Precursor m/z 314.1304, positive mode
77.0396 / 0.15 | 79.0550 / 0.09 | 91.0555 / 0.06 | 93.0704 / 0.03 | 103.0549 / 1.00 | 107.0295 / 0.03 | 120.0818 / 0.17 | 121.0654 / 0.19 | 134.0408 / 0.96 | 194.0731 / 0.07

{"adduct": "[M+H]+", "neutral_mass": "313.1227", "candidate_formulas": "C8H18F2N7O2P (+1.1 ppm), C17H16FN3O2 (+1.5 ppm), C16H21ClFNO2 (-4.3 ppm), C20H15N3O (+5.1 ppm); 34 CHNOPSFCl formulas within 10 ppm", "formula": "C17H16FN3O2", "fragments": "194.0731 C9H9FN3O+; 134.0408 C8H5FN+; 93.0704 C7H9+", "groups": "alcohol; nitrile; urea; benzene ring; aryl fluoride", "smiles": "N#Cc1ccc(F)c(CNC(=O)NC(CO)c2ccccc2)c1", "instrument": "Bruker timsTOF Pro 2", "collision_energy": "40 eV", "ccs": "171.3"}
